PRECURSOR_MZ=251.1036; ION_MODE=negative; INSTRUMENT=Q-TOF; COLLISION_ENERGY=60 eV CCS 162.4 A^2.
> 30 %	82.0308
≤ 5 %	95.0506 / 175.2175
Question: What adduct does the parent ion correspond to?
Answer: [M-H]-
Question: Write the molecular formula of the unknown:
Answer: C12H16N2O4
Question: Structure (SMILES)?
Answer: c1nc(C)c(C(=O)NCC(CC2CC2)C(=O)O)o1
